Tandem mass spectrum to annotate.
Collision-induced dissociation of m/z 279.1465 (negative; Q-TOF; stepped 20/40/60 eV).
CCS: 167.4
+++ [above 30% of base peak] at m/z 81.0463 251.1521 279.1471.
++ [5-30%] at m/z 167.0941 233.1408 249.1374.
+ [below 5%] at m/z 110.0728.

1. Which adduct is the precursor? [M-H]-
2. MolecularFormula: C13H20N4O3
3. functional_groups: amide, lactam, alcohol, imidazole
4. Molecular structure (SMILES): Cn1cncc1CNC(=O)CN1CCCCC(O)C1=O
